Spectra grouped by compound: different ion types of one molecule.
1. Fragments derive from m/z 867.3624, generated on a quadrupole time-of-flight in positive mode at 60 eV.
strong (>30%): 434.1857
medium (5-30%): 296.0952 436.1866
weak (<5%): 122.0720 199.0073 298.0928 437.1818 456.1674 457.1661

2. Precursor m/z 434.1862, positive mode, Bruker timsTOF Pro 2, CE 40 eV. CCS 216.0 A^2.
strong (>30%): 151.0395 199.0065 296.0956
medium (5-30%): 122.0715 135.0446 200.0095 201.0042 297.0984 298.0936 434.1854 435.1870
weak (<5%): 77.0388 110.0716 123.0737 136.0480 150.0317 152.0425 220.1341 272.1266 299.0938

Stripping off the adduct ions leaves 433.1776 from 867.3624 as [2M+H]+, 433.1789 from 434.1862 as [M+H]+.
Which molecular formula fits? C20H27N5O4S. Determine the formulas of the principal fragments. from the [2M+H]+ precursor, 434.1857 C20H28N5O4S+, 296.0952 C14H18NO4S+, 122.0720 C6H8N3+. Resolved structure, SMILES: COc1ccc(S(=O)(=O)N2CCCCCC2)cc1C(=O)NCc1nnc2n1CCC2. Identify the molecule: 5-(azepane-1-sulfonyl)-2-methoxy-N-({5H,6H,7H-pyrrolo[2,1-c][1,2,4]triazol-3-yl}methyl)benzamide.
